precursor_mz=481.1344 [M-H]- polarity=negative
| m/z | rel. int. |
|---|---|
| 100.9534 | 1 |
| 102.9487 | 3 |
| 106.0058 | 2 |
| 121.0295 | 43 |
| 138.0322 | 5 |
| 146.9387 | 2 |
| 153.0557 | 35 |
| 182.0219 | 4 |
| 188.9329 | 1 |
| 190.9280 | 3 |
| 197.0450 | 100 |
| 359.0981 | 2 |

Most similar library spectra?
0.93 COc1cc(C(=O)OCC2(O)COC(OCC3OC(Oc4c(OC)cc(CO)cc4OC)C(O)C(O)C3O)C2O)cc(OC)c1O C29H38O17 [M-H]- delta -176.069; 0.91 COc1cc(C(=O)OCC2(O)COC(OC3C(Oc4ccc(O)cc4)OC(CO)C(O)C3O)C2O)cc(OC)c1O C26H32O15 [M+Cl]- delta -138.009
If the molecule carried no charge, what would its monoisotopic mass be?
482.1424
Molecular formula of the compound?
C22H26O12
Best-matching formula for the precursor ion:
C22H25O12-
Write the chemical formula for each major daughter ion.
197.0450 C9H9O5-; 153.0557 C8H9O3-; 121.0295 C7H5O2-
What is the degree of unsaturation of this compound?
10
What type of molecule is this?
Hydrolyzable tannins
Proposed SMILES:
COc1cc(C(=O)OCc2ccc(OC3OC(CO)C(O)C(O)C3O)c(O)c2)cc(OC)c1O
Which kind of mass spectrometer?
Orbitrap ID-X
CE:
NCE 20/30/60 merged
